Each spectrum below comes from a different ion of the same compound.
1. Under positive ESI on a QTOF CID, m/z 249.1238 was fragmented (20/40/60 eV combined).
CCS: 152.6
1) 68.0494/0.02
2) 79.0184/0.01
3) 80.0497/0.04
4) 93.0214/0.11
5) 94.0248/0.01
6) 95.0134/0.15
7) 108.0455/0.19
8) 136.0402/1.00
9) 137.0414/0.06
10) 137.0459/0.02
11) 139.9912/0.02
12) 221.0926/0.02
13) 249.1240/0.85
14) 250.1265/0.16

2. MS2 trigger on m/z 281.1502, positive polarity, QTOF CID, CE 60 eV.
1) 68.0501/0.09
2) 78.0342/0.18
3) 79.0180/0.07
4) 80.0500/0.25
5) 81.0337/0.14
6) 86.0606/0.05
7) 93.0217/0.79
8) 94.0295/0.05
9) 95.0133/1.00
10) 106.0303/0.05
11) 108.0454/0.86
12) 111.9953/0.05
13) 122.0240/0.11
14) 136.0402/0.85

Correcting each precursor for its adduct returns 280.1427 from 249.1238 as [M+H-CH3OH]+; 280.1429 from 281.1502 as [M+H]+.
Formula: C14H20N2O4
Fragments: from the [M+H-CH3OH]+ precursor, 136.0402 C7H6NO2+, 108.0455 C6H6NO+, 95.0134 C5H3O2+, 93.0214 C5H3NO+, 80.0497 C5H6N+
Smiles: COCCC1COCCN1C(=O)c1ccc(OC)nc1
